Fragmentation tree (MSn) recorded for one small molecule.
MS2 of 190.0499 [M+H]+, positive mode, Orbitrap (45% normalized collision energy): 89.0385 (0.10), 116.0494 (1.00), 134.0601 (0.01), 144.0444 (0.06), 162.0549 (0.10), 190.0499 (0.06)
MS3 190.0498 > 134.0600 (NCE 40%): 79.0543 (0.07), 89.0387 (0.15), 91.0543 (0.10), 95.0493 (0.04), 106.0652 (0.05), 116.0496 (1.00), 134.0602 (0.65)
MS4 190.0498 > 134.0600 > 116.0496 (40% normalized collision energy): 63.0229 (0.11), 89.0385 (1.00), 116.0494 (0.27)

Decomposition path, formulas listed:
C10H8NO3+ -(C2O2)-> C8H8NO+ -(H2O)-> C8H6N+
Identify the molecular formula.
C10H7NO3
Compound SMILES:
o1cc(C(=O)O)nc1-c1ccccc1
